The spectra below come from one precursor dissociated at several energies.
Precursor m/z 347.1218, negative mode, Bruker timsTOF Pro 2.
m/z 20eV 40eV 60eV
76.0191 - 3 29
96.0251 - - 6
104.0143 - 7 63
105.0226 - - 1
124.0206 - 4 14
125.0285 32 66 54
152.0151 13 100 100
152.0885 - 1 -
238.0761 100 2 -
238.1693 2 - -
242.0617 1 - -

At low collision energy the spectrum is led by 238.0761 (C11H11FN2O3-); at high energy, 152.0151 (C7H3FNO2-) takes over.
Q: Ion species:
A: [M-H]-
Q: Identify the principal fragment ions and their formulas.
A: 238.0761 C11H11FN2O3-; 152.0151 C7H3FNO2-; 125.0285 C6H4FNO-; 124.0206 C6H3FNO-; 104.0143 C6H2NO-; 76.0191 C5H2N-
Q: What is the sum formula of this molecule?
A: C18H18F2N2O3
Q: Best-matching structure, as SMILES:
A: Fc1cc(NC(=O)C(C)NC(C)=O)ccc1OCc1cccc(F)c1
